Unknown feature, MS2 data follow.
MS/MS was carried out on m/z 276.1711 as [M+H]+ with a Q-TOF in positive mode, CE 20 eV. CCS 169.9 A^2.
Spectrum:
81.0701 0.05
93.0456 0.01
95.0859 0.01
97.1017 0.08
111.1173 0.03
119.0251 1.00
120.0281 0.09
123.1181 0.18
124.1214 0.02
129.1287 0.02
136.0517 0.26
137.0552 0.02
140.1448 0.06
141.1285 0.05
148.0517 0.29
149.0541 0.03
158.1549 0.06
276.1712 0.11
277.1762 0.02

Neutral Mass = 275.1634
Precursor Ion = C15H22N3O2+
Fragments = 148.0517 C7H6N3O+; 136.0517 C6H6N3O+; 123.1181 C9H15+; 119.0251 C6H3N2O+; 97.1017 C7H13+
Formula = C15H21N3O2
Rdbe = 7
Groups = amide, nitrile
Name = N-{[(2S,3R)-2-tert-butyloxolan-3-yl]methyl}-5-cyano-1H-pyrrole-3-carboxamide
Smiles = CC(C)(C)C1OCCC1CNC(=O)c1c[nH]c(C#N)c1
